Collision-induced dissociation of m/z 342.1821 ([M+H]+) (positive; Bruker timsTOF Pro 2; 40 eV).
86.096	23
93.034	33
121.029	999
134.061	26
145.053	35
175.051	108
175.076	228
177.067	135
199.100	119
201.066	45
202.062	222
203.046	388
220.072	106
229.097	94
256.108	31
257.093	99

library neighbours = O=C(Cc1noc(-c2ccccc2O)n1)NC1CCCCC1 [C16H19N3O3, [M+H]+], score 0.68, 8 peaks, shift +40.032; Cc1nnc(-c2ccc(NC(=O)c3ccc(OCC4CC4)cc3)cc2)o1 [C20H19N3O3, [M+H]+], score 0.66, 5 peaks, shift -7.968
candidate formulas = C19H23N3O3 (+2.6 ppm), C13H25F2N3O5 (-4.1 ppm), C10H28N7O2PS (-4.3 ppm), C16H27ClF3NO (+4.4 ppm), C11H27N5O5S (+4.5 ppm); 41 CHNOPSFCl formulas within 10 ppm
formula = C19H23N3O3
fragments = 203.046 C10H7N2O3+, 202.062 C10H8N3O2+, 177.067 C9H9N2O2+
rdbe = 10
groups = amide, benzene ring
smiles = C1(NC(=O)Cc2noc(-c3ccc(OCC4CC4)cc3)n2)CCCC1
